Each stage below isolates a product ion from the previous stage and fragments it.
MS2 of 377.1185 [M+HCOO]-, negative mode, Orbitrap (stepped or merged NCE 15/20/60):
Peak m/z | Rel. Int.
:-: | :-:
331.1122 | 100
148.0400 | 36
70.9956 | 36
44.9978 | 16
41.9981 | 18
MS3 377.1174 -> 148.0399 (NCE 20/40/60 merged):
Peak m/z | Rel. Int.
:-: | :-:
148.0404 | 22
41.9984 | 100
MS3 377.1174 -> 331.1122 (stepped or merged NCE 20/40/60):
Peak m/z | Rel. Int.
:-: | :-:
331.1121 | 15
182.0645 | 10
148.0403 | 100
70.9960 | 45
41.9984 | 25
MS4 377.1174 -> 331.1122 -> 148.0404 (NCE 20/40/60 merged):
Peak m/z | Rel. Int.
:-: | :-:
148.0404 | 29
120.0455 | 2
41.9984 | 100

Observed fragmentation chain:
C18H21N2O5S- -(C10H15NO3S)-> C8H6NO2-
C18H21N2O5S- -(CH2O2)-> C17H19N2O3S- -(C9H13NOS)-> C8H6NO2-
Formula: C17H20N2O3S. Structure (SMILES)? C(NC(=O)c1sc(C2CCCOC2)nc1C)c1cccc(O)c1.
